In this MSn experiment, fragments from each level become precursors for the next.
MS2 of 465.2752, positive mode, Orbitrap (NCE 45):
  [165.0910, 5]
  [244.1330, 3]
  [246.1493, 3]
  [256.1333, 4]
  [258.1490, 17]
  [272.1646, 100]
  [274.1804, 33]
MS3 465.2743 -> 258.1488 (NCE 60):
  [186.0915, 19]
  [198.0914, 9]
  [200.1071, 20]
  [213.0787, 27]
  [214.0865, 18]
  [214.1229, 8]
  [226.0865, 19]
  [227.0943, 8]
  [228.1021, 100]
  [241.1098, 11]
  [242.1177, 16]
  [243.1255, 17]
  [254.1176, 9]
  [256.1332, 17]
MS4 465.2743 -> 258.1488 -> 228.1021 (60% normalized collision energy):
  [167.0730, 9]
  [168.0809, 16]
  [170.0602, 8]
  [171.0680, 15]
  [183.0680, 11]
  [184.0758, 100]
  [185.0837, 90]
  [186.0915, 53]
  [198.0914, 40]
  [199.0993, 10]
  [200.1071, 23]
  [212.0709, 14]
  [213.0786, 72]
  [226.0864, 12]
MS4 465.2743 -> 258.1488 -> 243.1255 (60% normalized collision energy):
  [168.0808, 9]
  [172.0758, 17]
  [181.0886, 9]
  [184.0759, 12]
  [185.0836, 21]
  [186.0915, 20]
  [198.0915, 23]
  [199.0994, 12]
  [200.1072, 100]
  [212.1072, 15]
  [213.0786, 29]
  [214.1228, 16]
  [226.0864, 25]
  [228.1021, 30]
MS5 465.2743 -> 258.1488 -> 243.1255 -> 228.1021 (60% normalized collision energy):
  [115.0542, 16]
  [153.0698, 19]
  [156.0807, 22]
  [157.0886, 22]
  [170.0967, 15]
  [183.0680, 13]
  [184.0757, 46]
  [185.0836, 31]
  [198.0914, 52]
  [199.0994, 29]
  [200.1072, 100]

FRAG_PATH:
C28H37N2O4+ -(C12H17NO2)-> C16H20NO2+ -(C2H6)-> C14H14NO2+
C28H37N2O4+ -(C12H17NO2)-> C16H20NO2+ -(CH3)-> C15H17NO2+ -(CH3)-> C14H14NO2+
Adduct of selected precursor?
[M+H]+
Give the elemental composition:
C28H36N2O4
NP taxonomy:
Alkaloids; Tyrosine alkaloids; Isoquinoline alkaloids
What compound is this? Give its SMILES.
CCC1CN2CCc3cc(OC)c(OC)cc3C2CC1CC1=NCCc2cc(O)c(OC)cc21
Name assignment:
Psychotrine
